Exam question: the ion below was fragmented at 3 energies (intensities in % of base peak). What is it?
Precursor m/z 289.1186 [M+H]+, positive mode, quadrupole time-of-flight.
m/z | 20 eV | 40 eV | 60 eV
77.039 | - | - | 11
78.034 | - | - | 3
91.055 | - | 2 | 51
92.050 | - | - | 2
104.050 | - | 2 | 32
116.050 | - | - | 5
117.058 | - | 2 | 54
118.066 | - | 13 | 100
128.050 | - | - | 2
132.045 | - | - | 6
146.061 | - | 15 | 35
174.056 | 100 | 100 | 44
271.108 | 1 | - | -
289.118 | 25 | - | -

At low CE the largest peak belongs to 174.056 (C10H8NO2+); by high CE, 118.066 (C8H8N+) is largest.
formula: C15H16N2O4
smiles: O=C1CCc2cc(C(=O)N3CCC(C(=O)O)C3)ccc2N1
